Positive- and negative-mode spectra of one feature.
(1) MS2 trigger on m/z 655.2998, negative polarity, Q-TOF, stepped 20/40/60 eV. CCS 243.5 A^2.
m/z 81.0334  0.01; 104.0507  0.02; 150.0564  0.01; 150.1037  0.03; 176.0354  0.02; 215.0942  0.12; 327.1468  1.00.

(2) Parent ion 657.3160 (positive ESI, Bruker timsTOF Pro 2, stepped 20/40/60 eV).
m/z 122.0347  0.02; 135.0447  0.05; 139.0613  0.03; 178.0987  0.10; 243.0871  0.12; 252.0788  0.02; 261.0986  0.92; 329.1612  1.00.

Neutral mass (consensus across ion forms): 328.1535 from 655.2998 as [2M-H]-; 328.1544 from 657.3160 as [2M+H]+
Neutral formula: C17H20N4O3
Major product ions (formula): from the [2M+H]+ precursor, 329.1612 C17H21N4O3+; 261.0986 C12H13N4O3+; 243.0871 C12H11N4O2+; 178.0987 C9H12N3O+; 135.0447 C8H7O2+
Tentative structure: CC(C1CC1)n1cc(NC(=O)NCc2ccc(C(=O)O)cc2)cn1
Name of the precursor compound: 4-[({[1-(1-cyclopropylethyl)-1H-pyrazol-4-yl]carbamoyl}amino)methyl]benzoic acid
